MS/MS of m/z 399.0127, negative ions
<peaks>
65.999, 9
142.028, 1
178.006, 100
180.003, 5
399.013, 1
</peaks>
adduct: [M-H]-
candidate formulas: C13H7F3N6O4S (-0.5 ppm), C18H10ClFN4O2S (+0.7 ppm), C13H2F2N10O4 (-7.2 ppm); 261 CHNOPSFCl formulas within 10 ppm
formula: C18H10ClFN4O2S
smiles: O=C(Nc1nc(-c2ccc(F)cc2)ns1)c1cc(-c2ccccc2Cl)on1
name: 5-(2-chlorophenyl)-N-[3-(4-fluorophenyl)-1,2,4-thiadiazol-5-yl]-1,2-oxazole-3-carboxamide
instrument: Bruker timsTOF Pro 2
collision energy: 20/40/60 eV combined
ccs: 196.4
